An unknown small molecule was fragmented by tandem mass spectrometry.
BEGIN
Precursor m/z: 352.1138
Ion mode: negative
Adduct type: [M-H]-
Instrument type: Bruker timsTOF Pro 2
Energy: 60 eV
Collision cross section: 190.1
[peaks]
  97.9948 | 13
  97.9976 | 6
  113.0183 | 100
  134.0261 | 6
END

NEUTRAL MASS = 353.1198
FORMULA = C19H19N3O2S
RDBE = 12
NAME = 2-[(1-methyl-1H-imidazol-2-yl)sulfanyl]-N-(4-phenoxyphenyl)propanamide
SMILES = CC(Sc1nccn1C)C(=O)Nc1ccc(Oc2ccccc2)cc1
